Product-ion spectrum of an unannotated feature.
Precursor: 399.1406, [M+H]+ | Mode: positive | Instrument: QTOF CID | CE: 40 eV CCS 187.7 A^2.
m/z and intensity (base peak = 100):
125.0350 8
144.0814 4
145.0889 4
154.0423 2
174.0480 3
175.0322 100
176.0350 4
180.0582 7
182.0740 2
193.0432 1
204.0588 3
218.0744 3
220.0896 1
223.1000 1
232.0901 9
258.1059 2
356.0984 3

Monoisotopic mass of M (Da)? 398.1321
What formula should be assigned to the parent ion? C18H22ClF2N4O2+
Peak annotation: 125.0350 C5H5N2O2+
Give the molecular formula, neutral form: C18H21ClF2N4O2
Rings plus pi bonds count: 9
Connectivity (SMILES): Cc1c(Cl)cccc1N1CCCN(C(=O)c2cc(OC(F)F)n(C)n2)CC1
